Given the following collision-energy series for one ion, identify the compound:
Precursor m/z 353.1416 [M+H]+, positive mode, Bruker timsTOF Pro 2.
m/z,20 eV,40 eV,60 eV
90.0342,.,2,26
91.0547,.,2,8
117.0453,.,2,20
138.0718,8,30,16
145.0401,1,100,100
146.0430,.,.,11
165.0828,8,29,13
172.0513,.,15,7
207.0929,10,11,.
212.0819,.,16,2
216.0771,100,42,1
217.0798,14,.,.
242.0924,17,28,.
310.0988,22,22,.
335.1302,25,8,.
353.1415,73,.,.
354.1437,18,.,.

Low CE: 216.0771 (C11H10N3O2+) most intense. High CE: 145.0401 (C8H5N2O+) most intense.
Q: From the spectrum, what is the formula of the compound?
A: C19H17FN4O2
Q: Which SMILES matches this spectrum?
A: O=C(c1nc2ccccc2c(=O)[nH]1)N1CCN(c2ccccc2F)CC1
Q: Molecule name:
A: 2-[4-(2-fluorophenyl)piperazine-1-carbonyl]-3,4-dihydroquinazolin-4-one
